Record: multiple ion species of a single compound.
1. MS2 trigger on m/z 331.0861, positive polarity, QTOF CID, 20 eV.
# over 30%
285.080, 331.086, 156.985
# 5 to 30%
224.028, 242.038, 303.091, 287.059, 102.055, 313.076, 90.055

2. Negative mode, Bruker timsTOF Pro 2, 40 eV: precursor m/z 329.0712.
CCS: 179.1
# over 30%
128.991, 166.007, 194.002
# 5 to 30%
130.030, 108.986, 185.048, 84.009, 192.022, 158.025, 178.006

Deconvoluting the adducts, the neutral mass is 330.0788 from 331.0861 as [M+H]+, 330.0785 from 329.0712 as [M-H]-.
Empirical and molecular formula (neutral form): C14H16ClFN2O4. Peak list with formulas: from the [M-H]- precursor, 194.002 C9H5ClNO2-, 166.007 C8H5ClNO-, 130.030 C8H4NO-, 128.991 C6H3ClF-, 108.986 C6H2Cl-. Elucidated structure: c1(C(=O)N2CC(O)C(N(C)CC(=O)O)C2)ccc(Cl)cc1F.
